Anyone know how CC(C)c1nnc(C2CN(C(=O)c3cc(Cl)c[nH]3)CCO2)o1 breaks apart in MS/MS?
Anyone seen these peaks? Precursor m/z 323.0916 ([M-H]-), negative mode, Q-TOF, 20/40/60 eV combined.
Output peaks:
mz | norm. int. % | assignment
98.988 | 3 | C4H2ClN-
99.996 | 32 | C4H3ClN-
111.056 | 39 | C5H7N2O-
124.990 | 10 | C5H2ClN2-
139.007 | 9 | C6H4ClN2-
143.985 | 31 | 
153.067 | 22 | C7H9N2O2-
167.038 | 4 | C8H8ClN2-
169.017 | 77 | C7H6ClN2O-
183.033 | 6 | C8H8ClN2O-
211.028 | 24 | C9H8ClN2O2-
323.091 | 100 | C14H16ClN4O3-
Collision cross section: 170.2
